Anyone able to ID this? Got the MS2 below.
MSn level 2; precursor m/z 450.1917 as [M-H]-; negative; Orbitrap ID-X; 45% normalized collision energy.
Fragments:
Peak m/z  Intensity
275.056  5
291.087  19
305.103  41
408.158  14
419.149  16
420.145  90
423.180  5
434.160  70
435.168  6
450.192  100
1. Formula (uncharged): C27H25N5O2
2. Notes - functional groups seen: amide; methoxy; aniline nitrogen; nitrile; benzene ring; pyrimidine
3. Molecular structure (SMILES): c1ccc(C(=O)Nc2ccc(C)c(Nc3ncnc4cc(OC)ccc34)c2)cc1C(C)(C)C#N
